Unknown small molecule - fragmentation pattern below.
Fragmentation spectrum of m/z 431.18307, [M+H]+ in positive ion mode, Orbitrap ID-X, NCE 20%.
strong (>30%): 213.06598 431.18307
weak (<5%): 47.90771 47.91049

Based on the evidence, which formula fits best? C23H22N6O3
What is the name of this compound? 1-[4-(5-CYCLOPROPYL-1,2,4-OXADIAZOL-3-YL)BENZOYL]-4-{[1,3]OXAZOLO[4,5-B]PYRIDIN-2-YL}-1,4-DIAZEPANE
Assigned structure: O=C(c1ccc(-c2noc(C3CC3)n2)cc1)N1CCCN(c2nc3ncccc3o2)CC1
